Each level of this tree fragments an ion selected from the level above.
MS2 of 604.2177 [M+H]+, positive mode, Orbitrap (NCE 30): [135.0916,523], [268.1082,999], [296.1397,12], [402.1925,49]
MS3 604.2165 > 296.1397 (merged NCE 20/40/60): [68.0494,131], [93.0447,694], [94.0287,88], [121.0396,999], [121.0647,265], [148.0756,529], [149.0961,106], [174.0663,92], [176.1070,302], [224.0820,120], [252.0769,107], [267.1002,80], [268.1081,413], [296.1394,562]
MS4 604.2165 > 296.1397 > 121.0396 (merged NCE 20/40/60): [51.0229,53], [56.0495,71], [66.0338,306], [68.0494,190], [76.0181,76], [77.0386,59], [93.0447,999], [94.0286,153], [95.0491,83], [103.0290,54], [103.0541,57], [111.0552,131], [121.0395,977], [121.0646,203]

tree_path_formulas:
C32H29F3N5O4+ -(C15H11F3N2O2)-> C17H18N3O2+
Question: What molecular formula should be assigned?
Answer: C32H28F3N5O4
Question: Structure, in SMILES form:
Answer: CCOc1ccc(-n2c(C(C)N(Cc3cccnc3)C(=O)Cc3ccc(OC(F)(F)F)cc3)nc3ncccc3c2=O)cc1
